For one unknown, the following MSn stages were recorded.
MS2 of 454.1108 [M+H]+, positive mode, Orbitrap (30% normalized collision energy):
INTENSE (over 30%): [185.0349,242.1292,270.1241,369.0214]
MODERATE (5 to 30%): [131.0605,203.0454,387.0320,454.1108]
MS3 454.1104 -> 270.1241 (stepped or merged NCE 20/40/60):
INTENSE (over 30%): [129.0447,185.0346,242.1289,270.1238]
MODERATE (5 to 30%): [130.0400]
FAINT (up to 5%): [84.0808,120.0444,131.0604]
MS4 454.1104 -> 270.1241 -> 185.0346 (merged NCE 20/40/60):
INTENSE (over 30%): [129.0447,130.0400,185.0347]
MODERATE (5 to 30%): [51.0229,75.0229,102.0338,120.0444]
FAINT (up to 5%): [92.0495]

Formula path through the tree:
C22H21ClN5O2S+ -(C7H5ClN2S)-> C15H16N3O2+ -(C5H11N)-> C10H5N2O2+
{"formula": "C22H20ClN5O2S", "class": "Indazoles", "smiles": "O=C(Cn1nc(C(=O)N2CCCCC2)c2ccccc21)Nc1nc2ccc(Cl)cc2s1", "name": "N~1~-(6-CHLORO-1,3-BENZOTHIAZOL-2-YL)-2-[3-(PIPERIDINOCARBONYL)-1H-INDAZOL-1-YL]ACETAMIDE"}
